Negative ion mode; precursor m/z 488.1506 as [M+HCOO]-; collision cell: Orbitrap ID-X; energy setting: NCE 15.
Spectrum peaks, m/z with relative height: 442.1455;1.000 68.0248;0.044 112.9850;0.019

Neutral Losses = CH2O2 (formic acid from the adduct) to 442.1455
Formula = C23H21N7OS
Smiles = Cn1nc(C)c2c(C(=O)NCc3ccccc3Cn3cncn3)cc(-c3cccs3)nc21
